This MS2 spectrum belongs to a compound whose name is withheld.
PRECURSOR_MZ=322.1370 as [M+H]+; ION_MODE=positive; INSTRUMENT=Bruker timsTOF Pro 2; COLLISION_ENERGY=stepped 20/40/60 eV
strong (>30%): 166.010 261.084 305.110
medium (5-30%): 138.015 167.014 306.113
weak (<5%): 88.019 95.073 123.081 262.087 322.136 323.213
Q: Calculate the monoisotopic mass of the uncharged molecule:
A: 321.1289
Q: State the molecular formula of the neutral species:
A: C16H17F2N3O2
Q: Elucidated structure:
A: N#Cc1cc(F)c(C(=O)N2CCCC(CC(N)=O)CC2)c(F)c1
